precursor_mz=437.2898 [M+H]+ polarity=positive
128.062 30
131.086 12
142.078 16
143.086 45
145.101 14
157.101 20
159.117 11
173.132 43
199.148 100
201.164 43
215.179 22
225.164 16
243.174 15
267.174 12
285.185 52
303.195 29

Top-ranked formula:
C25H40O6
Any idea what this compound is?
Simvastatin acid
Which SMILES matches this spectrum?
CCC(C)(C)C(=O)OC1CC(C)C=C2C=CC(C)C(CCC(O)CC(O)CC(=O)O)C21
MS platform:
Orbitrap ID-X, MSn scans merged into one pseudo-MS2
Energy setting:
merged NCE 15/20/40/60
